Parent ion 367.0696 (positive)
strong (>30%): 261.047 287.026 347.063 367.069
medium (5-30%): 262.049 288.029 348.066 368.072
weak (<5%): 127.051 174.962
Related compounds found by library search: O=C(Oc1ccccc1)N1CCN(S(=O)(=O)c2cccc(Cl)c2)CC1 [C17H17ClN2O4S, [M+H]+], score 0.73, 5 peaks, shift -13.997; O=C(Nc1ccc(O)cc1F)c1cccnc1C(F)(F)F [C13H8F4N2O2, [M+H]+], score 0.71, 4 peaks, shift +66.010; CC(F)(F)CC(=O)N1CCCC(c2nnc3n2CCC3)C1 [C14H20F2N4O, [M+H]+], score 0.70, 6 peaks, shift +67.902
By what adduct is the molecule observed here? [M+H]+
Give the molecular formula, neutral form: C14H17ClF2N2O3S
Neutral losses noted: FH (hydrogen fluoride) to 347.063
Unsaturation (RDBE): 6
Proper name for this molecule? 1-[4-(3-chlorobenzenesulfonyl)piperazin-1-yl]-3,3-difluorobutan-1-one
Elucidated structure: CC(F)(F)CC(=O)N1CCN(S(=O)(=O)c2cccc(Cl)c2)CC1
MS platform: Bruker timsTOF Pro 2
CE: 20 eV
CCS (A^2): 179.2
